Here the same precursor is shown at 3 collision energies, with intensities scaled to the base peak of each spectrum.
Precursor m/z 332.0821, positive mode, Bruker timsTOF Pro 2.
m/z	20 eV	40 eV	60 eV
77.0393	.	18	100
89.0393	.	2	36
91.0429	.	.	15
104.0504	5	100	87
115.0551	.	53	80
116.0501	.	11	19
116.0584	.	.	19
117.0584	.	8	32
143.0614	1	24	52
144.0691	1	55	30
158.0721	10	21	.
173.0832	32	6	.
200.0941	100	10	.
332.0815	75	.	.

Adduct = [M+H]+
Formula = C14H13N5O3S
Smiles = O=S(=O)(Nc1noc(C2CC2)n1)c1cnn(-c2ccccc2)c1
Name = N-(5-cyclopropyl-1,2,4-oxadiazol-3-yl)-1-phenyl-1H-pyrazole-4-sulfonamide
